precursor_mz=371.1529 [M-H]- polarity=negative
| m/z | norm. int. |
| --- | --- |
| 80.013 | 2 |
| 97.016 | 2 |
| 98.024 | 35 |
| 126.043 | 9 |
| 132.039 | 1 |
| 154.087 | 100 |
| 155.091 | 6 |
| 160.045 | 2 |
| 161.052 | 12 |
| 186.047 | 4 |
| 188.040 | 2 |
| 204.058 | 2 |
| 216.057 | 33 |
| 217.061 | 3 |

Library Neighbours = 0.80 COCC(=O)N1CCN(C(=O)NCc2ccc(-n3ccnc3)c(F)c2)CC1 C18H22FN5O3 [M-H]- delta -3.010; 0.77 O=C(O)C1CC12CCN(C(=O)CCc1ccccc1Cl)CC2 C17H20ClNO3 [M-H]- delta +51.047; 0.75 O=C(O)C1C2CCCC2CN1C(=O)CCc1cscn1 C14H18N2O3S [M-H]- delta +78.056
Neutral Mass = 372.1598
Candidate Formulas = C10H23F2N8O3P (+0.8 ppm), C13H29ClN4O4S (+1.0 ppm), C19H21FN4O3 (+1.1 ppm), C16H25ClF4N2O (+2.7 ppm); 82 CHNOPSFCl formulas within 10 ppm
Formula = C19H21FN4O3
Fragments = 216.057 C11H7FN3O-, 161.052 C9H6FN2-, 154.087 C8H12NO2-, 126.043 C5H6N2O2-, 98.024 C4H4NO2-
Rdbe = 11
Groups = amide; benzene ring; pyrazole; aryl fluoride
Smiles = CC(C)(C)OCc1cc(CNC(=O)c2c[nH]nc2-c2ccc(F)cc2)no1
Instrument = Bruker timsTOF Pro 2
Collision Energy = 40 eV
Ccs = 218.2
